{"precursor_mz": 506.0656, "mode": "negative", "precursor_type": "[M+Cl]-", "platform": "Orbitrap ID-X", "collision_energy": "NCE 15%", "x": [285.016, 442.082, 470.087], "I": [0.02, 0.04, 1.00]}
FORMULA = C17H19F2N7O3S2
SMILES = Cc1nc(NC(=O)NCCc2nnn(CCF)n2)sc1-c1ccc(S(C)(=O)=O)c(F)c1
NAME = NVP-QAV-572
